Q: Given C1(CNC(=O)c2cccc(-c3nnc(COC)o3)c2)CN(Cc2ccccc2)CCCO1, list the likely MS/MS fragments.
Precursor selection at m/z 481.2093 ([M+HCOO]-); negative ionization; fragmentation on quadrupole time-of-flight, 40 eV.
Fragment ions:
189.0656; 1000
233.0741; 39
285.1037; 72
435.2084; 689
435.2168; 165
436.2068; 346
Collision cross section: 211.7
